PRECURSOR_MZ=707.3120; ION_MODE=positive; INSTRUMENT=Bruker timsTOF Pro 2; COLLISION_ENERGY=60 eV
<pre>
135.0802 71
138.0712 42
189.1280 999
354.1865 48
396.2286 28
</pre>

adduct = [2M+Na]+
neutral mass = 342.1604
formula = C17H19FN6O
smiles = Cc1cc(-c2nnn(Cc3noc(C4CCCCC4)n3)n2)ccc1F
